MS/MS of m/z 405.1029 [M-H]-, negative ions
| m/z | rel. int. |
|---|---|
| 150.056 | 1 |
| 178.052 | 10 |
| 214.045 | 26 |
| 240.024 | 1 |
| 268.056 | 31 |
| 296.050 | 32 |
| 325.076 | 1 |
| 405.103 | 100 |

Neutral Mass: 406.1100
Candidate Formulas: C21H18N4O3S (+0.5 ppm), C21H15F5N2O (-0.7 ppm), C16H24FN2O5PS (-6.4 ppm), C20H19FO8 (+9.3 ppm); 205 CHNOPSFCl formulas within 10 ppm
Formula: C21H18N4O3S
Groups: amide, lactam, benzene ring, furan, imidazole, thiazole
Smiles: O=C(Nc1ccc(-c2cn3ccsc3n2)cc1)C1CC(=O)N(Cc2ccco2)C1
Instrument: Bruker timsTOF Pro 2
Collision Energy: 20/40/60 eV combined
Ccs: 210.9
